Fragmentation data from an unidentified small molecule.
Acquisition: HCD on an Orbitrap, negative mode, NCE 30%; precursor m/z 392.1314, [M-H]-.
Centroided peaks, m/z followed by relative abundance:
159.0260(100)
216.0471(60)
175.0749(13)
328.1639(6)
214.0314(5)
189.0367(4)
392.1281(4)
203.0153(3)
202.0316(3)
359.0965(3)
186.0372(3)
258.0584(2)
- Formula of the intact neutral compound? C23H23NO3S
- Suggested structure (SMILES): COc1ccc2c(c1)CCCC2(O)CNC(=O)c1ccc(-c2ccsc2)cc1
